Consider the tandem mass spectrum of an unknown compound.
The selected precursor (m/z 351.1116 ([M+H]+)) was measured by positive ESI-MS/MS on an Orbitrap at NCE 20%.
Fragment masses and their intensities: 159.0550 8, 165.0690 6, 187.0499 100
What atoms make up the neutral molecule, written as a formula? C15H18N4O4S. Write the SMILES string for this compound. CS(=O)(=O)N1CCN(C(=O)Cn2c(=O)cnc3ccccc32)CC1.
